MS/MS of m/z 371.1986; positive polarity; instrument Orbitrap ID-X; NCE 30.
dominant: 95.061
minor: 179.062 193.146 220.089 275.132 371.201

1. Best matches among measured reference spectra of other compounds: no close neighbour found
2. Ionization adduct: [M+H]+
3. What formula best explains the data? C19H23FN6O
4. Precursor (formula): C19H24FN6O+
5. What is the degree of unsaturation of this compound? 11
6. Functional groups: methoxy; tertiary amine; benzene ring; pyrazole; pyrimidine; aryl fluoride
7. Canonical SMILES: COc1ccc2c(N3CCCN(Cc4cnn(C)c4)CC3)ncnc2c1F
